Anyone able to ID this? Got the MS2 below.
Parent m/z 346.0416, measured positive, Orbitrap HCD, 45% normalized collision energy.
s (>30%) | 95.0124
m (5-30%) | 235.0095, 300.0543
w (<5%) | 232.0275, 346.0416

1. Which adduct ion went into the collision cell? [M+H]+
2. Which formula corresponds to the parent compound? C16H12ClN3O2S
3. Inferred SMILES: O=C(Nc1c2c(nn1-c1cccc(Cl)c1)CSC2)c1ccco1
